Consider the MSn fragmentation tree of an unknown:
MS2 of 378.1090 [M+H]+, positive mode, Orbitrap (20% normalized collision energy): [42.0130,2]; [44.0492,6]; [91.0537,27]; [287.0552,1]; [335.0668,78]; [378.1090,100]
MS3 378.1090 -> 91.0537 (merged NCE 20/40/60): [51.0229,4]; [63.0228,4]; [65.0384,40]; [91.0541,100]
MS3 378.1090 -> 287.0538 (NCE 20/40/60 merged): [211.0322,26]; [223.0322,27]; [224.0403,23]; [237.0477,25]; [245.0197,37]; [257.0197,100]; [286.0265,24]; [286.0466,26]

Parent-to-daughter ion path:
C21H20N3S2+ -(C14H13N3S2)-> C7H7+
C21H20N3S2+ -(C7H7)-> C14H13N3S2+
Write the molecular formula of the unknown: C21H19N3S2. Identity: 2-(benzylsulfanyl)-6-methyl-4-(2-thienyl)-5,6,7,8-tetrahydro[1,6]naphthyridine-3-carbonitrile. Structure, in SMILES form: CN1CCc2nc(SCc3ccccc3)c(C#N)c(-c3cccs3)c2C1.
